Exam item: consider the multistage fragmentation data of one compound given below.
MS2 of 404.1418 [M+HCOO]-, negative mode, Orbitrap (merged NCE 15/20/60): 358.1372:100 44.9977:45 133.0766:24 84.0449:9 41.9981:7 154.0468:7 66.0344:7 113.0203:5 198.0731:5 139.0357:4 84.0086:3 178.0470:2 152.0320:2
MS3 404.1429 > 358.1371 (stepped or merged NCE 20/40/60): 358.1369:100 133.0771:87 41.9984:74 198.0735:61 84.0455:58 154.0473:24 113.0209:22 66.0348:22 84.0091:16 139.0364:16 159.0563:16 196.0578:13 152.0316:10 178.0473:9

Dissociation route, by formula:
C20H20F2N3O4- -(CH2O2)-> C19H18F2N3O2-
- MolecularFormula: C19H19F2N3O2
- Identify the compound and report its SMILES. O=C(Nc1ccc2c(n1)CCC2)N1CC(O)CC1c1ccc(F)c(F)c1
